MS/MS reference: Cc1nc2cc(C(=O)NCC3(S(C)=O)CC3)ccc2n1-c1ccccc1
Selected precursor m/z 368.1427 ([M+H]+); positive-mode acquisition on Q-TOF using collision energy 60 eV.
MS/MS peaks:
104.0495   16 | 166.0658   82 | 167.0733   60 | 207.0923   59 = C14H11N2+ |
208.0999   100 = C14H12N2+ | 235.0899   38 | 247.1218   11 | 261.1389   14
Ion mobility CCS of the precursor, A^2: 195.8
